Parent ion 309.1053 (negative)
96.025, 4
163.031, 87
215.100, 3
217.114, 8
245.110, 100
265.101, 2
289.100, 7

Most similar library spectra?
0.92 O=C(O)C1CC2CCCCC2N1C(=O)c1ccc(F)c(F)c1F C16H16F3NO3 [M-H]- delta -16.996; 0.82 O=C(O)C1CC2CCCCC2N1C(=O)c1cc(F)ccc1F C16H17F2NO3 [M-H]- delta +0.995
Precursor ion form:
[M-H]-
Uncharged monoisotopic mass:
310.1129
What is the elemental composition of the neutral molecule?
C15H16F2N2O3
What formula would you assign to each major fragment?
245.110 C14H14FN2O-; 217.114 C13H14FN2-; 163.031 C8H4FN2O-
Detected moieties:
carboxylic acid; amide; pyridine; pyrrolidine; aryl fluoride
Assigned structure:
c1(F)cnc(C(=O)N2C(C(=O)O)CC3CCCCC32)c(F)c1
Molecule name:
1-(3,5-difluoropyridine-2-carbonyl)-octahydro-1H-indole-2-carboxylic acid
Which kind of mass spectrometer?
Bruker timsTOF Pro 2
Which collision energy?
stepped 20/40/60 eV
CCS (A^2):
250.1
